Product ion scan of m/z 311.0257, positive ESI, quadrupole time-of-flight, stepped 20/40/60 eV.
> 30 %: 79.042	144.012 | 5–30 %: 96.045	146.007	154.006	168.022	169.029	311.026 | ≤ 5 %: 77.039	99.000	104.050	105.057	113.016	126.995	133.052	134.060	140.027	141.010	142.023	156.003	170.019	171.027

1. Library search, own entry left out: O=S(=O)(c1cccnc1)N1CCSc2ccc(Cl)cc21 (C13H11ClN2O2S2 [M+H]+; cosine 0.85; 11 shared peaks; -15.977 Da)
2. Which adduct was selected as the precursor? [M+H]+
3. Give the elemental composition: C13H11ClN2O3S
4. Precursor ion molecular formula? C13H12ClN2O3S+
5. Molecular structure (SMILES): O=S(=O)(c1cccnc1)N1CCOc2ccc(Cl)cc21
